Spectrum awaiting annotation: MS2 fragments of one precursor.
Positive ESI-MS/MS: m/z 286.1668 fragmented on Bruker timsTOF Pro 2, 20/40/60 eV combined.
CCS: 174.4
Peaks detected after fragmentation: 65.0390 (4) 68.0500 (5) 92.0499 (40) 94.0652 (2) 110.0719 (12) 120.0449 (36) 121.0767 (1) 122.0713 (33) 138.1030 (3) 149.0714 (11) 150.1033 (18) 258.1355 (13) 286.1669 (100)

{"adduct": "[M+H]+", "neutral_mass": "285.1590", "precursor_ion": "C15H20N5O+", "fragments": "122.0713 C6H8N3+; 120.0449 C7H6NO+; 92.0499 C6H6N+", "formula": "C15H19N5O", "rdbe": "9", "groups": "amide; pyridine", "smiles": "Cc1cncc(C(=O)NCc2nnc(C3CCC3)n2C)c1"}
